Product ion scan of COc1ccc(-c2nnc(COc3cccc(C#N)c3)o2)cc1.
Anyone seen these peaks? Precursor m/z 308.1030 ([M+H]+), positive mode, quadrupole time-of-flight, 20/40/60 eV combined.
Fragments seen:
intense (>30%): [135.0451, 190.0744 [C10H10N2O2+], 308.1037 [C17H14N3O3+]]
moderate (5-30%): [77.0393 [C6H5+], 92.0264, 107.0498 [C7H7O+]]
faint (<5%): [189.0663 [C10H9N2O2+]]
CCS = 175.4
